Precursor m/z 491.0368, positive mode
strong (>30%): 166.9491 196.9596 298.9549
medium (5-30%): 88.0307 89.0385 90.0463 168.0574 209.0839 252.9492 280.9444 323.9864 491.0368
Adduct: [M+H]+
Neutral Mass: 490.0295
Formula: C22H20BrClN2O4
Precursor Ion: C22H21BrClN2O4+
Fragments: 323.9864 C13H11BrNO4+; 280.9444 C11H6BrO4+; 252.9492 C10H6BrO3+; 209.0839 C11H14ClN2+; 196.9596 C8H6BrO+; 168.0574 C9H11ClN+; 90.0463 C7H6+; 88.0307 C7H4+
Groups: amide; methoxy; aniline nitrogen; benzene ring; piperazine; aryl chloride; aryl bromide
Smiles: C1CN(c2ccc(C)c(Cl)c2)CCN1C(=O)c1cc2cc(Br)cc(OC)c2oc1=O
Name: 6-bromo-3-{[4-(3-chloro-4-methylphenyl)piperazin-1-yl]carbonyl}-8-methoxy-2H-chromen-2-one
Instrument: Orbitrap ID-X, MSn scans merged into one pseudo-MS2
Collision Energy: merged NCE 20/40/45/60
